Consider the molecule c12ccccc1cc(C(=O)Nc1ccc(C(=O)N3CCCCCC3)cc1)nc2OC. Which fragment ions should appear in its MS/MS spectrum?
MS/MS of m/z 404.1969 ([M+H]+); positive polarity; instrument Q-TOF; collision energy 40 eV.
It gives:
Large (30-100%)	158.061 [C10H8NO+],305.093 [C18H13N2O3+],186.056 [C11H8NO2+]
Medium (5-30%)	121.029,176.071,143.037 [C9H5NO+]
Small (0-5%)	126.092 [C7H12NO+],404.198 [C24H26N3O3+],98.097 [C6H12N+]
Ion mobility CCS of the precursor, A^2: 209.3
